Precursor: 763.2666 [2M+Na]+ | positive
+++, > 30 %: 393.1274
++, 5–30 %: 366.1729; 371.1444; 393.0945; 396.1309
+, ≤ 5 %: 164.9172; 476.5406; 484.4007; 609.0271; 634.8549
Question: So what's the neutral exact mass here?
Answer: 370.1385
Question: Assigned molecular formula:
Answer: C17H26N2O3S2
Question: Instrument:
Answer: Bruker timsTOF Pro 2
Question: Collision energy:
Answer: 60 eV
Question: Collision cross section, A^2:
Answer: 263.0
